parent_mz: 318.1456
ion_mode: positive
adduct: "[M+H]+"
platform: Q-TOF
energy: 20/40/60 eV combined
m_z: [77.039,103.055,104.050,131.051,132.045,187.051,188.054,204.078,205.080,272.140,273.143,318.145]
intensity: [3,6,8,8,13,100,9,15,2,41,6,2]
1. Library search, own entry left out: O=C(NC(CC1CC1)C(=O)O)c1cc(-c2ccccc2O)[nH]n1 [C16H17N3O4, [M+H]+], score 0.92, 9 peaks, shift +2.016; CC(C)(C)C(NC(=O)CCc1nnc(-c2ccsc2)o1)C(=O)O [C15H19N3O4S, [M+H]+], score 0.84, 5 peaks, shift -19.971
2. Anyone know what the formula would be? C16H19N3O4
3. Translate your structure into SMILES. CCC(C)C(NC(=O)c1cc(-c2ccccc2O)[nH]n1)C(=O)O
